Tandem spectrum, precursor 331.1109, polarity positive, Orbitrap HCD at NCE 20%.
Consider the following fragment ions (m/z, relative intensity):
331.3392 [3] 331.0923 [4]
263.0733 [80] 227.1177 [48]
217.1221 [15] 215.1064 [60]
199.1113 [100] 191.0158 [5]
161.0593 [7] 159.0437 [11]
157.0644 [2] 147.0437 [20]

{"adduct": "[M+H]+", "formula": "C17H18N2O3S", "smiles": "CCCCOc1ccc2cc(S(=O)(=O)n3cccn3)ccc2c1"}
